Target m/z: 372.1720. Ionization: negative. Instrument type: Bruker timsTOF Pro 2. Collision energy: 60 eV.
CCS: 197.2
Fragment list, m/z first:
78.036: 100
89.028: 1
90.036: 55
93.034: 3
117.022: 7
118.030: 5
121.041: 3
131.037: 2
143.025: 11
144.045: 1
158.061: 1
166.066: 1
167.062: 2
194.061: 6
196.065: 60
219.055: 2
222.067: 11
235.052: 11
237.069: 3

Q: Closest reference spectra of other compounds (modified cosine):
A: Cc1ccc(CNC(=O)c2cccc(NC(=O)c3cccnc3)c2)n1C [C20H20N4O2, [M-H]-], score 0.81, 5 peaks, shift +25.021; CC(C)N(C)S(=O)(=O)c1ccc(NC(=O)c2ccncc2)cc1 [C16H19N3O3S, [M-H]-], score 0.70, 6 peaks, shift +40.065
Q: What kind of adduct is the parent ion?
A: [M-H]-
Q: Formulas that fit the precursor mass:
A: C23H23N3O2 (+0.7 ppm), C15H33ClFN3S2 (+1.2 ppm), C10H25F2N9O2S (-7.3 ppm), C13H26F3N5O2S (+9.0 ppm); 67 CHNOPSFCl formulas within 10 ppm
Q: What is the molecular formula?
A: C23H23N3O2
Q: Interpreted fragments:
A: 196.065 C12H8N2O-, 90.036 C6H4N-, 78.036 C5H4N-
Q: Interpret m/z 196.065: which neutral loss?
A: C11H14NO
Q: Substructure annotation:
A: amide; benzene ring; pyridine
Q: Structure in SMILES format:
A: CCCCN(C(=O)c1cccc(NC(=O)c2ccncc2)c1)c1ccccc1
